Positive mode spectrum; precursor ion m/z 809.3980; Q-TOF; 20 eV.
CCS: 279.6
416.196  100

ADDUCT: [2M+Na]+
FORMULA: C23H27N3O3
PRECURSOR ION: C46H54N6NaO6+
RDBE: 12
